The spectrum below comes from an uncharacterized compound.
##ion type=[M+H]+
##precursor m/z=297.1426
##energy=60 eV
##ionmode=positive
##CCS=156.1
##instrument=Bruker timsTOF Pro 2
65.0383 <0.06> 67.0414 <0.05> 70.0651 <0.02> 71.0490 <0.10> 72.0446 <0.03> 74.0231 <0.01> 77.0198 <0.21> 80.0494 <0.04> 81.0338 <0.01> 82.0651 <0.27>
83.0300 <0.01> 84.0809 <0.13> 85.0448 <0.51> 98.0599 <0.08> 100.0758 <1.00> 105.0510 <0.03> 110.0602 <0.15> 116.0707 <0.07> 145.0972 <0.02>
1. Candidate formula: C12H19F3N2O3
2. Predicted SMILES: CC(C)(CC(=O)N1CCCC(O)(C(N)=O)C1)C(F)(F)F
3. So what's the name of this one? 3-hydroxy-1-(4,4,4-trifluoro-3,3-dimethylbutanoyl)piperidine-3-carboxamide
